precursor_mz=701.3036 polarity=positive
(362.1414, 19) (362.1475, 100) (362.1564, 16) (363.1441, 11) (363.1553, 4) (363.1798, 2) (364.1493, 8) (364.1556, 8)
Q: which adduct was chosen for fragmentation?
[2M+Na]+
Neutral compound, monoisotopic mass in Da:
339.1583
What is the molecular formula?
C19H21N3O3
What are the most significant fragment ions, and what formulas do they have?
362.1475 C19H21N3NaO3+
Instrument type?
Bruker timsTOF Pro 2
Collision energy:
20 eV
CCS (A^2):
270.6
